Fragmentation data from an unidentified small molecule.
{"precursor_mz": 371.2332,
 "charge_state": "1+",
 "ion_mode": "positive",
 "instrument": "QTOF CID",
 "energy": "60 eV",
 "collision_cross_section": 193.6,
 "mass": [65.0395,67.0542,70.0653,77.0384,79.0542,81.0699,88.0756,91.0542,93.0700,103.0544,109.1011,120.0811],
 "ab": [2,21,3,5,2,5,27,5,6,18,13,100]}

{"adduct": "[M+H]+", "formula": "C22H30N2O3", "smiles": "c1cccc(CC(NC(=O)C2CCC3CC3CC2)C(=O)N2CCOCC2)c1"}
